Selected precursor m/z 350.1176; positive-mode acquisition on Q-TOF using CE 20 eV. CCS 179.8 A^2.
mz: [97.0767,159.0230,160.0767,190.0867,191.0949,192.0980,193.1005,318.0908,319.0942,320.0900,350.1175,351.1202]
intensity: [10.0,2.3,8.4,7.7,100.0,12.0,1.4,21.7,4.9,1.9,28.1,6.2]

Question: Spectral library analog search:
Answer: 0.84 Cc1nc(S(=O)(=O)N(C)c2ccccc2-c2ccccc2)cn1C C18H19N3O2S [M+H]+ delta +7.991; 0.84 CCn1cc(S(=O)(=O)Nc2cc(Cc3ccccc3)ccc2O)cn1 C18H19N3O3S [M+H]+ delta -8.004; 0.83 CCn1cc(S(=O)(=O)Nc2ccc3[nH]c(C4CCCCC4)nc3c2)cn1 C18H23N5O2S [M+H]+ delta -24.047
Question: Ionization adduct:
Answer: [M+H]+
Question: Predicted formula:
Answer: C16H19N3O4S
Question: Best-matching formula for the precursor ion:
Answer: C16H20N3O4S+
Question: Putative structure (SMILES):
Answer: COC(=O)c1ccc2c(c1)CCCN2S(=O)(=O)c1cn(C)c(C)n1
